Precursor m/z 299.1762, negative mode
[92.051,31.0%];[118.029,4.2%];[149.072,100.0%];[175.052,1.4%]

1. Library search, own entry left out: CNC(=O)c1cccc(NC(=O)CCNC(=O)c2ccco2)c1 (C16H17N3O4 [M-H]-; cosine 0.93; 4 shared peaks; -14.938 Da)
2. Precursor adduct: [M-H]-
3. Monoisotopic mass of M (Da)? 300.1838
4. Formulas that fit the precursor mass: C18H24N2O2 (-1.0 ppm), C15H28ClF3 (+1.0 ppm), C16H23F3N2 (+7.1 ppm); 18 CHNOPSFCl formulas within 10 ppm
5. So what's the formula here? C18H24N2O2
6. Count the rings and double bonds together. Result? 8
7. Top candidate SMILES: CNC(=O)c1cccc(NC(=O)C2C(C=C(C)C)C2(C)C)c1
8. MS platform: Bruker timsTOF Pro 2
9. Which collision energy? 40 eV
10. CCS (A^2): 187.7
